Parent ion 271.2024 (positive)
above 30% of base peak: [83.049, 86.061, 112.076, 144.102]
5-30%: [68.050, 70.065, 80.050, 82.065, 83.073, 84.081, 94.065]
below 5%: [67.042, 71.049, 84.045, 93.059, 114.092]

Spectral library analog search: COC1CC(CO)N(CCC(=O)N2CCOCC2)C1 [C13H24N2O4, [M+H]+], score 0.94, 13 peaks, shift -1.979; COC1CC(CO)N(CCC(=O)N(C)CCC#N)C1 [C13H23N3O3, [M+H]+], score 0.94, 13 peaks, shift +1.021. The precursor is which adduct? [M+H]+. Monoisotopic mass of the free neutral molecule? 270.1943. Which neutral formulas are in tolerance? C14H26N2O3 (+2.9 ppm), C12H23FN6 (-6.3 ppm), C7H23FN8O2 (+8.6 ppm); 4 CHNOPSFCl formulas within 10 ppm. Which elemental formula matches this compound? C14H26N2O3. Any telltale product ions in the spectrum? 84.081 = tetrahydropyridinium (piperidine type), 70.065 = pyrrolinium (proline/pyrrolidine immonium). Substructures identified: amide, alcohol, methoxy, tertiary amine, piperidine, pyrrolidine. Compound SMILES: COC1CC(CO)N(CC(=O)N2CCCCC2C)C1. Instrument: Bruker timsTOF Pro 2. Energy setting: 60 eV. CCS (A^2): 165.7.
